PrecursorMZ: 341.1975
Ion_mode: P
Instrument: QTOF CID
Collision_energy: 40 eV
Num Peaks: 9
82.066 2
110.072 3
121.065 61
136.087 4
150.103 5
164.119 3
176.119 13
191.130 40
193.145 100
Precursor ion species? [M+H]+. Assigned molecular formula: C19H24N4O2. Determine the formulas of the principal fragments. 193.145 C10H17N4+, 191.130 C10H15N4+, 176.119 C10H14N3+, 150.103 C8H12N3+, 121.065 C8H9O+. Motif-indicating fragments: 121.065 = methoxybenzyl. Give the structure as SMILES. COc1ccc(CC(=O)N2CCC(c3n[nH]c(C4CC4)n3)CC2)cc1.
